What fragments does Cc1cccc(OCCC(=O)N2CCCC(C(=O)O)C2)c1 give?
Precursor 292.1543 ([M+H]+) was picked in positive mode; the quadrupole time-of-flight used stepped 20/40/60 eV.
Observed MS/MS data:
84.0822 = 51
91.0556 = 24
112.0767 = 31
121.0657 = 17
128.0715 = 26
130.0874 = 57
163.0766 = 18
166.0868 = 6
184.0978 = 100
246.1496 = 6
274.1444 = 23
292.1551 = 71
